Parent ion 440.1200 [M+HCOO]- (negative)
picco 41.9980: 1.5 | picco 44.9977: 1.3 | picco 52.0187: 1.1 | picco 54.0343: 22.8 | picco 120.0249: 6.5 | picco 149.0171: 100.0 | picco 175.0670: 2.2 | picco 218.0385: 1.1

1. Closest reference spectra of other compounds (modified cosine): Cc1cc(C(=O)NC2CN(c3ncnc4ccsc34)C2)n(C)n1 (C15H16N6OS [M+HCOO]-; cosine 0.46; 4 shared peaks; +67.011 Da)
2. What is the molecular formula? C20H18FN5OS
3. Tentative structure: Cn1nc(-c2ccc(F)cc2)cc1C(=O)NCCn1ccc(-c2ccsc2)n1
4. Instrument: Orbitrap ID-X
5. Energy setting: 60% (normalized)
